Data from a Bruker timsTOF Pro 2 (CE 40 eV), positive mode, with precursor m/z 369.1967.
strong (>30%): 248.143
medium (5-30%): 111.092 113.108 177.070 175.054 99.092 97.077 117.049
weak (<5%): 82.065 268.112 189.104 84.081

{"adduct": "[M+H]+", "formula": "C17H28N4O3S", "fragments": "268.112 C12H18N3O2S+, 248.143 C10H22N3O2S+, 117.049 C4H9N2S+, 113.108 C6H13N2+, 111.092 C6H11N2+, 99.092 C5H11N2+, 97.077 C5H9N2+, 82.065 C5H8N+", "groups": "amide; tertiary amine; sulfonamide; benzene ring; piperazine", "smiles": "O=C(Nc1ccccc1)C(C)N1CCN(S(=O)(=O)N(CC)CC)CC1"}
